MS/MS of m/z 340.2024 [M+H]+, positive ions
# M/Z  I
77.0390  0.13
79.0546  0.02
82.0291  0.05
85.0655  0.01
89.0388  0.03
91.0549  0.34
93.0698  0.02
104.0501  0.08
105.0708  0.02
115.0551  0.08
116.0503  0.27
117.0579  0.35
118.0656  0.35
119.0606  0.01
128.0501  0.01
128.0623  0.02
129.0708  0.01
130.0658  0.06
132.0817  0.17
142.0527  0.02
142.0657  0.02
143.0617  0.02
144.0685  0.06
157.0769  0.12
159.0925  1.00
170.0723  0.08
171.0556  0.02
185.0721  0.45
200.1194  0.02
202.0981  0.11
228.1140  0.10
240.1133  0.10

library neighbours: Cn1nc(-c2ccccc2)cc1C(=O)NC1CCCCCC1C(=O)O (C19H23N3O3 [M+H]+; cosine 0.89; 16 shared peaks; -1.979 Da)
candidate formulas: C20H25N3O2 (+1.3 ppm), C10H23F2N9O2 (+2.5 ppm), C15H26ClN7 (+3.8 ppm), C13H22FN9O (+5.9 ppm), C13H30FN5S2 (+7.2 ppm); 29 CHNOPSFCl formulas within 10 ppm
formula: C20H25N3O2
fragments: 185.0721 C11H9N2O+, 159.0925 C10H11N2+, 157.0769 C10H9N2+, 132.0817 C9H10N+, 118.0656 C8H8N+, 117.0579 C8H7N+, 91.0549 C7H7+, 77.0390 C6H5+
smiles: Cn1nc(-c2ccccc2)cc1C(=O)NC1CCOC2(CCCC2)C1
instrument: Bruker timsTOF Pro 2
collision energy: 60 eV
ccs: 195.5
